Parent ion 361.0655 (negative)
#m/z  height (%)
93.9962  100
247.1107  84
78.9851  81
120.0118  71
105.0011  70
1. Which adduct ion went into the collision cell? [M+Cl]-
2. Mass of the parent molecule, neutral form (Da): 326.0970
3. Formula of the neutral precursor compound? C11H22N2O5S2
4. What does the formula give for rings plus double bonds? 2
5. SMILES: COC1(CNS(=O)(=O)C2CC2)CCN(S(C)(=O)=O)CC1
6. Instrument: Orbitrap ID-X
7. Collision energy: NCE 60%
